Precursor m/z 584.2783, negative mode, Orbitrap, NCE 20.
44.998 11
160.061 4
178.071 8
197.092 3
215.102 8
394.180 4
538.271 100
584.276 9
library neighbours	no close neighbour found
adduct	[M+HCOO]-
formula	C21H41N5O11
class	Organic oxygen compounds > Organooxygen compounds > Carbohydrates and carbohydrate conjugates
np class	Carbohydrates / Polyols
name	apramycin
smiles	CNC1C(OC2OC(CO)C(N)C(O)C2O)OC2CC(N)C(OC3C(N)CC(N)C(O)C3O)OC2C1O
main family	Streptomycetaceae
